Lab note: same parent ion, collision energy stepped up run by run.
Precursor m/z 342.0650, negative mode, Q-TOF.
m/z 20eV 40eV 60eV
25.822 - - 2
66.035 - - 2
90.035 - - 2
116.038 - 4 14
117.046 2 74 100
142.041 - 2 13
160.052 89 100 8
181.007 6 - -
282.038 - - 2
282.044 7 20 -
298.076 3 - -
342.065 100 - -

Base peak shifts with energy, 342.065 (C17H13ClN3O3-) first, then 117.046 (C7H5N2-) at the top of the ramp.
adduct: [M-H]-
fragments: 282.044 C15H9ClN3O-, 160.052 C8H6N3O-, 142.041 C8H4N3-, 117.046 C7H5N2-, 116.038 C7H4N2-
formula: C17H14ClN3O3
smiles: O=C(O)CC(NC(=O)c1ccc2[nH]ncc2c1)c1cccc(Cl)c1
